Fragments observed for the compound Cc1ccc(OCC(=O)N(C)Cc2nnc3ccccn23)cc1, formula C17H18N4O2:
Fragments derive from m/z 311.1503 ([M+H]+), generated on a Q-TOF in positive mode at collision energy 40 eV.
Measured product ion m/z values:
strong (>30%): 161.0829 160.0512 133.0639 132.0561
medium (5-30%): 121.0651 120.0561 93.0703 93.0450 91.0546
weak (<5%): 203.0931 111.0557 78.0341
